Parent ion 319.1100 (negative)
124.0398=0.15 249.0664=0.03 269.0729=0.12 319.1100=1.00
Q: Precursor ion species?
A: [M-H]-
Q: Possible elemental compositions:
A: C16H17FN2O4 (+0.1 ppm), C12H22ClN4O2P (+1.2 ppm), C13H21ClF4O2 (+2.0 ppm), C9H23ClFN4O3P (-2.4 ppm), C17H13FN6 (-4.0 ppm); 30 CHNOPSFCl formulas within 5 ppm
Q: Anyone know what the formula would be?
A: C16H17FN2O4
Q: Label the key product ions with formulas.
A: 269.0729 C15H10FN2O2-; 249.0664 C15H9N2O2-; 124.0398 C6H6NO2-
Q: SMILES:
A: COc1ccc(C(C)NC(=O)c2c[nH]c(=O)cc2OC)cc1F
Q: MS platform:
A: Orbitrap ID-X
Q: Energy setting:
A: NCE 20
